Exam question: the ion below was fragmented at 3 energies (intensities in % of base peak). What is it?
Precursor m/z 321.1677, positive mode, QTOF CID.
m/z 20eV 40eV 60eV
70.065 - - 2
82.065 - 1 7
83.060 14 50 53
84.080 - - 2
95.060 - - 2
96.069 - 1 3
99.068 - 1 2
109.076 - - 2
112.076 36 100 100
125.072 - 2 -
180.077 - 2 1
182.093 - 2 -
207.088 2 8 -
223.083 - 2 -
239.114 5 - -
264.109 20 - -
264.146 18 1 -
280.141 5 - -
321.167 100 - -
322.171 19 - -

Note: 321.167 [C14H21N6O3+] is the top peak at low CE, replaced by 112.076 [C6H10NO+] once the energy is high.
What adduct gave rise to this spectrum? [M+H]+. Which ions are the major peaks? 264.146 C12H18N5O2+; 264.109 C11H14N5O3+; 112.076 C6H10NO+; 83.060 C4H7N2+. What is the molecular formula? C14H20N6O3. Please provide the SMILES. Cc1nonc1C(=O)NCC1OCCN(C)C1c1cncn1C.
